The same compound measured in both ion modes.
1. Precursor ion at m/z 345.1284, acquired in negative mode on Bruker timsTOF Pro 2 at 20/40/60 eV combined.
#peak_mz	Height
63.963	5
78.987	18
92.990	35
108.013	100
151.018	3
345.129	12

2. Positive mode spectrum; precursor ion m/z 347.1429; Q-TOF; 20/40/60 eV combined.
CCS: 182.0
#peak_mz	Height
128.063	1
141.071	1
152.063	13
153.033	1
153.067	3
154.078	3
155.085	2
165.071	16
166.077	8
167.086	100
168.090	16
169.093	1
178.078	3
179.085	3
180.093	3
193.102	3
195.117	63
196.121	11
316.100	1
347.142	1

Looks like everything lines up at 346.1357 from 345.1284 as [M-H]-; 346.1356 from 347.1429 as [M+H]+ neutral.
Formula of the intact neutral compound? C18H22N2O3S. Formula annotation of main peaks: from the [M-H]- precursor, 108.013 C2H6NO2S-; 92.990 CH3NO2S-; 78.987 CH3O2S-; 63.963 O2S-. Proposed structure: CNS(=O)(=O)CC(=O)NC(C)Cc1ccc(-c2ccccc2)cc1.
